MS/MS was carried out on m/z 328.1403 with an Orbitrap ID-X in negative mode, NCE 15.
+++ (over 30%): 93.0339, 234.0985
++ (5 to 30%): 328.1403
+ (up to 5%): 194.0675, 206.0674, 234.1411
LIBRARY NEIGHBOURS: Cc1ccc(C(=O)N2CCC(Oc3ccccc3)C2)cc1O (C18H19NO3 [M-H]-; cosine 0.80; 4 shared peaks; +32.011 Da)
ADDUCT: [M-H]-
CANDIDATE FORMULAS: C11H19F4N5O2 (+0.3 ppm), C15H23NO7 (+0.4 ppm), C16H19N5O3 (-3.7 ppm); 20 CHNOPSFCl formulas within 5 ppm
FORMULA: C16H19N5O3
GROUPS: benzene ring; imidazole; pyrimidine
SMILES: Cn1c(=O)c2c(nc(N)n2CCCOc2ccccc2)n(C)c1=O
